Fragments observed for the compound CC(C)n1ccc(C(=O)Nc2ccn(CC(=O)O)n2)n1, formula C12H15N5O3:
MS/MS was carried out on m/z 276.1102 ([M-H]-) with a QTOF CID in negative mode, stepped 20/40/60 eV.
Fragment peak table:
109.077 5 C6H9N2-
152.083 100 C7H10N3O-
190.074 14 C8H8N5O-
232.121 8 C11H14N5O-
276.110 18 C12H14N5O3-
